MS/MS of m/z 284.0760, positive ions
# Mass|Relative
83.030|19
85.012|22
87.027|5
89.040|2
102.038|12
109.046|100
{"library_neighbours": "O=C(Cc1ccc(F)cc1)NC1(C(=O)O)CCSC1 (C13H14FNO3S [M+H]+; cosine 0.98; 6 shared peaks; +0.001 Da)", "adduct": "[M+H]+", "formula": "C13H14FNO3S", "fragments": "109.046 C7H6F+, 102.038 C4H8NS+, 87.027 C4H7S+", "smiles": "O=C(Cc1ccccc1F)NC1(C(=O)O)CCSC1", "instrument": "Bruker timsTOF Pro 2", "collision_energy": "60 eV"}
